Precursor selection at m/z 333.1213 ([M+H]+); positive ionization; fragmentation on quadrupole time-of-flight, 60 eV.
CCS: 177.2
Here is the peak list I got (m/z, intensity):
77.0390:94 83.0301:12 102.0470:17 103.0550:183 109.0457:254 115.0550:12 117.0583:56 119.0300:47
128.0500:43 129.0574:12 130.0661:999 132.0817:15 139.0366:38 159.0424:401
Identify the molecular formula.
C18H15F3N2O
What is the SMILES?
O=C(Cc1c[nH]c2ccccc12)NCc1cccc(C(F)(F)F)c1
